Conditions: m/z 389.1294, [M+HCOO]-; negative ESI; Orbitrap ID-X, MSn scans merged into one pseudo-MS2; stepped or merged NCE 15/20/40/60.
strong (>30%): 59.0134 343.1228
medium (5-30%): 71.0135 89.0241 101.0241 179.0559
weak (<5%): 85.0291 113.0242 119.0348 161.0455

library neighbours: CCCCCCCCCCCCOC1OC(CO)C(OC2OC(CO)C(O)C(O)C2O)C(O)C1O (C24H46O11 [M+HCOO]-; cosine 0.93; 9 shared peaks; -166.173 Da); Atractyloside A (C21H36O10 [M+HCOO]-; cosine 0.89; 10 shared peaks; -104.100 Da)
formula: C12H24O11
neutral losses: CH2O2 (formic acid from the adduct) to 343.1228
np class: Carbohydrates; Saccharides
groups: alcohol; glycoside
smiles: OCC(O)C(O)C(OC1OC(CO)C(O)C(O)C1O)C(O)CO
reported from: Helianthus annuus
